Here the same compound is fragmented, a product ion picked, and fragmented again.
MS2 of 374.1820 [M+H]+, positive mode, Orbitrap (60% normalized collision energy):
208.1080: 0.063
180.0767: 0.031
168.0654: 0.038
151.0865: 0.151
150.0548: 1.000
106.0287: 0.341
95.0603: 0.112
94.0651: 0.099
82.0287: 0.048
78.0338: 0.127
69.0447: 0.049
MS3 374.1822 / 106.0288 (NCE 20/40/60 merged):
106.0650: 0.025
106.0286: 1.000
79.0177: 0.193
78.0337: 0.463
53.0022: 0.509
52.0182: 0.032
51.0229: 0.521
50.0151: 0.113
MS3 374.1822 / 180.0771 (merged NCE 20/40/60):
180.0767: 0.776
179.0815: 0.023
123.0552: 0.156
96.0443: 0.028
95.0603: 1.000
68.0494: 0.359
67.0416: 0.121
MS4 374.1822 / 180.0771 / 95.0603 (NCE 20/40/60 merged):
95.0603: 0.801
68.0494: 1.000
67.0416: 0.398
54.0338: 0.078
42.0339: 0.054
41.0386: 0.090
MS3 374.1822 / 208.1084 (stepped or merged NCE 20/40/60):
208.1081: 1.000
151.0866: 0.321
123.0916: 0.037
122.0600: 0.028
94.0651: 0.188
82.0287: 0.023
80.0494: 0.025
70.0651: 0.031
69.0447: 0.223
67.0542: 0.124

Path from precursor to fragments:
C18H24N5O4+, minus C12H20N4O3 gives C6H4NO+
C18H24N5O4+, minus C10H14N2O2 gives C8H10N3O2+, minus C3H3NO2 gives C5H7N2+
C18H24N5O4+, minus C8H10N2O2 gives C10H14N3O2+
What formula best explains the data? C18H23N5O4
Propose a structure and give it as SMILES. C(NC1CCN(c2cc(=O)n(C)c(=O)n2C)C1)c1cc2c(cn1)OCCO2
